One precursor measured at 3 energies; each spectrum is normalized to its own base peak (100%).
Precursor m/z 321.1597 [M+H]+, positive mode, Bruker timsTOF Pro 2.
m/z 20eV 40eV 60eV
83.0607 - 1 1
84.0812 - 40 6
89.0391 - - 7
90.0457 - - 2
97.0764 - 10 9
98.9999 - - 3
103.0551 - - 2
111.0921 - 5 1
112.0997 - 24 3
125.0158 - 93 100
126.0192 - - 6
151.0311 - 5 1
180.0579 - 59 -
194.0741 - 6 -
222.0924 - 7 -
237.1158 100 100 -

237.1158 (C13H18ClN2+) dominates at low energy and 125.0158 (C7H6Cl+) at high energy.
Q: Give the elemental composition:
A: C15H21ClN6
Q: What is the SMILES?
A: CC(c1nnnn1C)N1CCN(Cc2cccc(Cl)c2)CC1
